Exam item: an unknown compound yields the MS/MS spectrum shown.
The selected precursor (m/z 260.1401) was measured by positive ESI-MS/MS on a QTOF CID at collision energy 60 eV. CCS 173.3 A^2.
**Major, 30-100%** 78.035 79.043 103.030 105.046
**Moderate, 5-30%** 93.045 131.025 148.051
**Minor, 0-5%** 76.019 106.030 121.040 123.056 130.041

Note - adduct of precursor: [M+H]+. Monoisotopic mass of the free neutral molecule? 259.1321. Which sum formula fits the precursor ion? C14H18N3O2+. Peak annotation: 148.051 C7H6N3O+; 131.025 C7H3N2O+; 105.046 C6H5N2+; 103.030 C6H3N2+; 93.045 C5H5N2+; 79.043 C5H5N+; 78.035 C5H4N+; 76.019 C5H2N+. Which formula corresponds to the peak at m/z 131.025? C7H3N2O+. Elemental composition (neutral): C14H17N3O2. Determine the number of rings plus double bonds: 8. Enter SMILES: CC1(C)CC(c2noc(-c3cccnc3)n2)CCO1.
